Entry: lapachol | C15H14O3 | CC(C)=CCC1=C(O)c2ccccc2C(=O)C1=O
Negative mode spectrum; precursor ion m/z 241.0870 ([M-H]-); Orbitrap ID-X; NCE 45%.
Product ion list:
large at m/z 186.0312 [C11H6O3-].
medium at m/z 213.0549 [C13H9O3-] 213.0919 [C14H13O2-] 226.0627 [C14H10O3-] 241.0860 [C15H13O3-].
small at m/z 223.0384.
